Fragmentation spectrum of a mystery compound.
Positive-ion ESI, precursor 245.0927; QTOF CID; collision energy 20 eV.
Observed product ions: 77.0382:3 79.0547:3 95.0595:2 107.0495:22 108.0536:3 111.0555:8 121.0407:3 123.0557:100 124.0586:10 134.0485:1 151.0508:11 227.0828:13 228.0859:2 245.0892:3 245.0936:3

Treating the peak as [M+H]+ leaves a neutral of 245.0927 - 1.0073 = 244.0854 Da.
Mass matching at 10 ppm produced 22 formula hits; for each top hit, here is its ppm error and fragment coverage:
C5H14ClFN6O2 +1.4 ppm, 87%
C10H13FN2O4 -2.1 ppm, 92%
C13H12N2O3 +2.6 ppm, 92%
C8H13ClN6O +6.1 ppm, 91%
C7H13N6O2P +6.8 ppm, 91%
Coverage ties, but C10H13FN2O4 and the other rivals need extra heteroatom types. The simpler C13H12N2O3 is right (+2.6 ppm; RDBE 9).
The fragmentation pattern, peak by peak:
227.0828 C13H11N2O2+, loss of water (H2O)
151.0508 C7H7N2O2+, loss of C6H6O
123.0557 C6H7N2O+, loss of C7H6O2
121.0407 C6H5N2O+, loss of C7H8O2
111.0555 C5H7N2O+, loss of C8H6O2
107.0495 C7H7O+, loss of C6H6N2O2
79.0547 C6H7+, loss of C7H6N2O3
Matched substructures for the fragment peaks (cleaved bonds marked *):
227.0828 *c1ncccc1NC(=O)COc1ccccc1
151.0508 *CC(=O)Nc1cccnc1O
123.0557 *C(=O)Nc1cccnc1*
121.0407 *C(=O)Nc1cccnc1*
The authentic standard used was N-(2-hydroxypyridin-3-yl)-2-phenoxyacetamide, C13H12N2O3, SMILES O=C(COc1ccccc1)Nc1cccnc1O.
